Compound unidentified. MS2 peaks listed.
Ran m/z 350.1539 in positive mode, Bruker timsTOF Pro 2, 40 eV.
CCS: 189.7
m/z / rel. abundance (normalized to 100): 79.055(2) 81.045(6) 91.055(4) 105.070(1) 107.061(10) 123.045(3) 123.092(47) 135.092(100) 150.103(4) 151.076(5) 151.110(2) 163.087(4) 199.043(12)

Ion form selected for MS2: [M+H]+
neutral_monoisotopic_mass: 349.1460
Assign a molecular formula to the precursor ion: C17H24N3O3S+
What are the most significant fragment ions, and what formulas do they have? 199.043 C9H11O3S+; 150.103 C8H12N3+; 135.092 C8H11N2+; 123.092 C7H11N2+; 107.061 C6H7N2+; 91.055 C7H7+; 81.045 C4H5N2+
What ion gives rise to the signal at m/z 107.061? C6H7N2+
Going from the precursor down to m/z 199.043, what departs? C8H13N3
Proposed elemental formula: C17H23N3O3S
Unsaturation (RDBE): 8
Structural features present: sulfonamide; benzene ring; pyrazole
Candidate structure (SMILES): CCOc1ccc(S(=O)(=O)NCc2cnn3c2CCCC3)cc1C
Exam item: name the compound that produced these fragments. 4-ethoxy-3-methyl-N-({4H,5H,6H,7H-pyrazolo[1,5-a]pyridin-3-yl}methyl)benzene-1-sulfonamide
